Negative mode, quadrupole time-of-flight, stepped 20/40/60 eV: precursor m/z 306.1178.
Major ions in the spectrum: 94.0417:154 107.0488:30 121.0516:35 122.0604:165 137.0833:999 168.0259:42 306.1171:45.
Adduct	[M-H]-
Formula	C14H15F2N5O
Fragments	137.0833 C6H9N4-, 121.0516 C5H5N4-
Smiles	CN(C)c1ncncc1NC(=O)NCc1cc(F)ccc1F
